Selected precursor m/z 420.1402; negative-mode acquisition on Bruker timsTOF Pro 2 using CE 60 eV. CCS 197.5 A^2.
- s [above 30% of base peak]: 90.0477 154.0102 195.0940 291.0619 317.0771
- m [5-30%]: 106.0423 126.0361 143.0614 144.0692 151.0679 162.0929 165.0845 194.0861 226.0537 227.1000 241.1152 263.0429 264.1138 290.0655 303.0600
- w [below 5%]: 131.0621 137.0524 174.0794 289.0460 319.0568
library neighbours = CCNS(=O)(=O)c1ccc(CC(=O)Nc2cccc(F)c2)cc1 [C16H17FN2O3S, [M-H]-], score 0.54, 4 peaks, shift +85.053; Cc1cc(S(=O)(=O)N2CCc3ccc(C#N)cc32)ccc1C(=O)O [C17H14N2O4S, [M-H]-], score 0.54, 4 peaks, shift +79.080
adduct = [M-H]-
candidate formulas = C20H24FN3O4S (+0.8 ppm), C14H28N7O2PS2 (-2.1 ppm), C10H25F2N9O3S2 (-3.6 ppm), C14H31NO9S2 (+8.2 ppm), C19H24ClN5O4 (-10.0 ppm); 170 CHNOPSFCl formulas within 10 ppm
formula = C20H24FN3O4S
fragments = 317.0771 C16H14FN2O2S-; 291.0619 C14H12FN2O2S-; 290.0655 C15H13FNO2S-; 226.0537 C10H12NO3S-; 195.0940 C10H12FN2O-; 162.0929 C10H12NO-; 151.0679 C8H8FN2-; 143.0614 C9H7N2-
rdbe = 10
smiles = CC(=O)NCCc1ccc(S(=O)(=O)Nc2cc(F)cc(N3CCOCC3)c2)cc1
name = N-[2-(4-{[3-fluoro-5-(morpholin-4-yl)phenyl]sulfamoyl}phenyl)ethyl]acetamide
